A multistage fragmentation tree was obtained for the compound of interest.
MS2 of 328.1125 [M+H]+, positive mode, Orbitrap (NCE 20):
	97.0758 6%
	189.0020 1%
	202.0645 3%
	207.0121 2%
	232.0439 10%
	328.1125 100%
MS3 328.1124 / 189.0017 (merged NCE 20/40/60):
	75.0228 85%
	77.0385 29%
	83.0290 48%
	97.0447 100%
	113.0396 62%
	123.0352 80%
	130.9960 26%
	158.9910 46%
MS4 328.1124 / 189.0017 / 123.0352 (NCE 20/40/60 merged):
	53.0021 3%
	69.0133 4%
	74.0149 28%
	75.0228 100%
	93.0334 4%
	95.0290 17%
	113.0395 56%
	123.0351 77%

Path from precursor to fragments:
C14H19FN3O3S+, minus C7H13N3 gives C7H6FO3S+
Question: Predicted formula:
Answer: C14H18FN3O3S
Question: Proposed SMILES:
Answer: n1(CCNS(=O)(=O)c2cc(F)ccc2OC)nc(C)cc1C
